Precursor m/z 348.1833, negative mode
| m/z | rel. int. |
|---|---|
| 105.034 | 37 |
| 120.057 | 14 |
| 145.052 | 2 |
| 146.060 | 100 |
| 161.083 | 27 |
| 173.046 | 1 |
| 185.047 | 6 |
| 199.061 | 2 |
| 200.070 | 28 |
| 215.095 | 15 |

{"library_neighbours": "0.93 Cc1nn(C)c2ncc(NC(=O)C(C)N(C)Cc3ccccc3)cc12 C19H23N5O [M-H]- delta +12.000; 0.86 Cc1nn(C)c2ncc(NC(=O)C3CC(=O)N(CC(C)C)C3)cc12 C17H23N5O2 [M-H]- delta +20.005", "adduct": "[M-H]-", "neutral_mass": "349.1903", "formula": "C20H23N5O", "precursor_ion": "C20H22N5O-", "fragments": "215.095 C11H11N4O-, 200.070 C10H8N4O-, 161.083 C8H9N4-", "smiles": "c1cccc2c1CCN(C(C)C(=O)Nc1cnc3c(c1)c(C)nn3C)C2", "name": "N-{1,3-dimethyl-1H-pyrazolo[3,4-b]pyridin-5-yl}-2-(1,2,3,4-tetrahydroisoquinolin-2-yl)propanamide", "instrument": "Bruker timsTOF Pro 2", "collision_energy": "60 eV", "ccs": "195.6"}
